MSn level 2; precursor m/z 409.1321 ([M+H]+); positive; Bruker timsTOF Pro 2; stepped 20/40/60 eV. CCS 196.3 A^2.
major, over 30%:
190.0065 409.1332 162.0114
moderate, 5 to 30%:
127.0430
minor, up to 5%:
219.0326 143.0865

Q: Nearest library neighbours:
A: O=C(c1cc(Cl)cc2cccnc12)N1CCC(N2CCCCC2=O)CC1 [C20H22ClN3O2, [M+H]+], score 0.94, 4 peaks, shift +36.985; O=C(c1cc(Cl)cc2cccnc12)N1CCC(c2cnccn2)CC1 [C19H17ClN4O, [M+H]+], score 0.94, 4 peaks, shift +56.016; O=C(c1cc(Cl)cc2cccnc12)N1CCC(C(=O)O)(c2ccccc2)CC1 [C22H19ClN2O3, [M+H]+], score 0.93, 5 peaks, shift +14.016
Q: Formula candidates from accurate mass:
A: C23H21ClN2O3 (+1.8 ppm), C10H18F5N8O2P (+9.2 ppm), C14H22FN4O7P (+9.3 ppm); 195 CHNOPSFCl formulas within 10 ppm
Q: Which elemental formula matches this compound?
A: C23H21ClN2O3
Q: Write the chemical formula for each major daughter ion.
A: 190.0065 C10H5ClNO+; 162.0114 C9H5ClN+; 127.0430 C9H5N+
Q: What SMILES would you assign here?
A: COC(=O)C1(c2ccccc2)CCN(C(=O)c2cc(Cl)cc3cccnc23)CC1
